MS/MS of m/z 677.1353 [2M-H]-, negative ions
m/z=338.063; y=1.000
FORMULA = C14H17N3O3S2
INSTRUMENT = Bruker timsTOF Pro 2
COLLISION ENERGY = 20 eV
CCS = 249.4
